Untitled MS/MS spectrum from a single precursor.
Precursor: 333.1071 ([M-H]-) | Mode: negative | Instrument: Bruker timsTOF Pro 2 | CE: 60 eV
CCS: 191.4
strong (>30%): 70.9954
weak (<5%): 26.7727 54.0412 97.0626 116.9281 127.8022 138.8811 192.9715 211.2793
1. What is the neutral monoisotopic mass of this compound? 334.1151
2. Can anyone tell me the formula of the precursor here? C17H18FN2O2S-
3. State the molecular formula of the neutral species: C17H19FN2O2S
4. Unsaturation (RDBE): 9
5. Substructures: amide; alcohol; benzene ring; thiazole; aryl fluoride
6. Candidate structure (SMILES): n1c(-c2ccc(F)cc2)sc(C(=O)NC2(CO)CCCC2)c1C
